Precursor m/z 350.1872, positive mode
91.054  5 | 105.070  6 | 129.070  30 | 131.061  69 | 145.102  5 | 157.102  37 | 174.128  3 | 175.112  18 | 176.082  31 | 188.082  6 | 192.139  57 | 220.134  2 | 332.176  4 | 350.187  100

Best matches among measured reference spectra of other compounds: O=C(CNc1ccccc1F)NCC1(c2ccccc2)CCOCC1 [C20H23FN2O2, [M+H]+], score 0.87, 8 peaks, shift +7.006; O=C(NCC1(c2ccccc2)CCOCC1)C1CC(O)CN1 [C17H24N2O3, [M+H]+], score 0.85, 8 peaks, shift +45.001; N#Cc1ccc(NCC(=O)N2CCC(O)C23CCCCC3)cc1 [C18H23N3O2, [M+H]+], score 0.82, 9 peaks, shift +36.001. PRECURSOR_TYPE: [M+H]+. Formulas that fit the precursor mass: C21H23N3O2 (+2.6 ppm), C11H21F2N9O2 (+3.7 ppm), C18H27N3O2S (-7.1 ppm), C15H28ClN3O4 (+8.8 ppm), C26H23N (-9.0 ppm); 38 CHNOPSFCl formulas within 10 ppm. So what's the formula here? C21H23N3O2. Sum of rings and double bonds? 12. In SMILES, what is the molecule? N#Cc1ccc(NCC(=O)NCC2(c3ccccc3)CCOCC2)cc1. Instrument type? Bruker timsTOF Pro 2. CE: 20 eV. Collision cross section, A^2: 189.7.
